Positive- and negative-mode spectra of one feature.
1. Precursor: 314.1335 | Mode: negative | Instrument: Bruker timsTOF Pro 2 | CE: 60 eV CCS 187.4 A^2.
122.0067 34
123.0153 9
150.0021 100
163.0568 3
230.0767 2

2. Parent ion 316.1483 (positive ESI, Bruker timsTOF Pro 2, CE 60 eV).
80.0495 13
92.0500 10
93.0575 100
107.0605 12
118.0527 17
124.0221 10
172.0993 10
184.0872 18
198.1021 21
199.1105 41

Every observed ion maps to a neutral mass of 315.1408 from 314.1335 as [M-H]-; 315.1410 from 316.1483 as [M+H]+.
- Deduce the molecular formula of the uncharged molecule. C17H21N3OS
- Annotate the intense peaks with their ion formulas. from the [M-H]- precursor, 150.0021 C7H4NOS-; 123.0153 C6H5NS-; 122.0067 C6H4NS-
- Predicted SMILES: CCC(C)C(=O)Nc1ccc(Sc2nc(C)cc(C)n2)cc1
